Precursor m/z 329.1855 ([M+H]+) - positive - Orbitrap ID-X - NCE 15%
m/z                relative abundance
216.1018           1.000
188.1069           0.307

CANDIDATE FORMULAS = C16H28ClF3O (+0.4 ppm), C19H24N2O3 (-1.4 ppm), C14H24F4N2O2 (+2.5 ppm), C13H30Cl2N4O (-4.4 ppm); 19 CHNOPSFCl formulas within 5 ppm
FORMULA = C19H24N2O3
SMILES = O=C(NCC1C2COCC12)C(c1ccccc1)N1CCCCC1=O
